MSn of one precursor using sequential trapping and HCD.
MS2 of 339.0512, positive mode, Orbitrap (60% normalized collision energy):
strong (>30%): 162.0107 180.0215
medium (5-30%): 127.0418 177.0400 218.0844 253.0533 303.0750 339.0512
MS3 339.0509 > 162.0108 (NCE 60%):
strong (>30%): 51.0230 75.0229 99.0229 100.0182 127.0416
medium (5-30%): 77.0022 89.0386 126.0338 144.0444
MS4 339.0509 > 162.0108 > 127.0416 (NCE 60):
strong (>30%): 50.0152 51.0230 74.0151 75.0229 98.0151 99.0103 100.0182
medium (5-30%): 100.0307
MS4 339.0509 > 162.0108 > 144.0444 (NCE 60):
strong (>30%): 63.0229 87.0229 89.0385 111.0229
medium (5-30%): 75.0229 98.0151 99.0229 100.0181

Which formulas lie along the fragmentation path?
C16H11ClF3N2O+ -(C7H6F3NO)-> C9H5ClN+ -(Cl)-> C9H5N+
{"adduct": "[M+H]+", "formula": "C16H10ClF3N2O", "smiles": "FC(F)(F)Oc1ccc(Nc2ccc3cccc(Cl)c3n2)cc1"}
